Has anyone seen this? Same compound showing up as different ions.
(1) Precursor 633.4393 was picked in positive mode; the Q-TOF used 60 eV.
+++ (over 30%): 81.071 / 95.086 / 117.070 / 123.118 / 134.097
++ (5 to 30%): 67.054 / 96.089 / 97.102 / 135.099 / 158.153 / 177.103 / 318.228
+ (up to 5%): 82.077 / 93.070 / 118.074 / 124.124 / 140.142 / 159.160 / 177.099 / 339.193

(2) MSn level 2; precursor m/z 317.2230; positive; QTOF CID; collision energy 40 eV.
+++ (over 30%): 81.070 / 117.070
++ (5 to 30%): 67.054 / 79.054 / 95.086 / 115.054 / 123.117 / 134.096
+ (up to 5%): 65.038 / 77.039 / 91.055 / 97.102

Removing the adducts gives 316.2160 from 633.4393 as [2M+H]+; 316.2157 from 317.2230 as [M+H]+.
Formula:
C19H28N2O2
Interpreted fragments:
from the [2M+H]+ precursor, 134.097 C9H12N+, 123.118 C9H15+, 117.070 C9H9+, 95.086 C7H11+, 81.071 C6H9+
What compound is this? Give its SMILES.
C1CCC1(CNC(=O)NC1Cc2ccccc2C1)C(C)CCO
